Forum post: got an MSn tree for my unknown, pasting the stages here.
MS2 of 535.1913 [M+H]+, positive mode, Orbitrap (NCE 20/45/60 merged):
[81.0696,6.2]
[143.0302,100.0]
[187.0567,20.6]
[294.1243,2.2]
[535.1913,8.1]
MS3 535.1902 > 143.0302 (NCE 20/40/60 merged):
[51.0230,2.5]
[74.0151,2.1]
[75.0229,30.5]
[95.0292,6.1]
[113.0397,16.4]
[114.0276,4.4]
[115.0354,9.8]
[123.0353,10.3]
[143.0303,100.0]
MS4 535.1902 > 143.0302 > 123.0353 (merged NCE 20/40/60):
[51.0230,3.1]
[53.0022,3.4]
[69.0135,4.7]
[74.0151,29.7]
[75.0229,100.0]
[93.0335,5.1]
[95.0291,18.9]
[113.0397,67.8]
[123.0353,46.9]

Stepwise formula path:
C27H25F2N6O4+ -(C20H20N6O3)-> C7H5F2O+
FORMULA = C27H24F2N6O4
SMILES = COc1cnccc1Nc1nc(-c2nn(Cc3c(F)cc(OCCO)cc3F)c3ccccc23)ncc1OC
